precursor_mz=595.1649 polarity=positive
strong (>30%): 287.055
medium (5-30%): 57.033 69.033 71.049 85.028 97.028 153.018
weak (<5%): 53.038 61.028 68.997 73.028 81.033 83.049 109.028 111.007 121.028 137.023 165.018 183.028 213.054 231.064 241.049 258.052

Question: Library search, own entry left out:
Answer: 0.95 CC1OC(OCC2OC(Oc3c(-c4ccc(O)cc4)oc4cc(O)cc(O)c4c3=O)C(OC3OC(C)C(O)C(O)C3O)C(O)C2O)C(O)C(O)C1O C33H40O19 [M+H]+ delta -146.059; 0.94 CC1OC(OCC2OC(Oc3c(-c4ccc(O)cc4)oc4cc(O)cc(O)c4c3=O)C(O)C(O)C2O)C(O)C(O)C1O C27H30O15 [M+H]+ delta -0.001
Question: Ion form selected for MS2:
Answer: [M+H]+
Question: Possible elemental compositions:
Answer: C26H25F3N4O9 (+0.4 ppm), C27H30O15 (-1.4 ppm), C23H38Cl2F6O2S2 (-3.1 ppm), C26H37Cl2FN2O4S2 (+3.4 ppm); 453 CHNOPSFCl formulas within 5 ppm
Question: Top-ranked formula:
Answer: C27H30O15
Question: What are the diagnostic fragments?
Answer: 153.018 = flavonoid A-ring RDA ion (1,3A+)
Question: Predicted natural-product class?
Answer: Shikimates and Phenylpropanoids; Flavonoids
Question: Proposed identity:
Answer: kaempferol 3-neohesperidoside
Question: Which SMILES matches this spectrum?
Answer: CC1OC(OC2C(Oc3c(-c4ccc(O)cc4)oc4cc(O)cc(O)c4c3=O)OC(CO)C(O)C2O)C(O)C(O)C1O
Question: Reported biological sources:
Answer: Ginkgo biloba, Clitoria ternatea, Allium ursinum and others
Question: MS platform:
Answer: Orbitrap ID-X
Question: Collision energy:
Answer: NCE 60
